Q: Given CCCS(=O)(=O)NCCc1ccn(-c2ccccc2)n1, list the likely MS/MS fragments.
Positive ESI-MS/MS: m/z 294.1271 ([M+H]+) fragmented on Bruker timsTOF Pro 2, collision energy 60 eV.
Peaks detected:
**+++, > 30 %** 77.039 [C6H5+] 91.055 117.058 130.066 157.077 [C10H9N2+]
**++, 5–30 %** 103.055 104.050 115.055 116.050 117.071 119.061 127.055 128.054 143.074 144.081 155.062 [C10H7N2+] 156.069 [C10H8N2+] 158.084 [C10H10N2+] 169.077 [C11H9N2+] 171.092 [C11H11N2+]
Collision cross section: 164.6
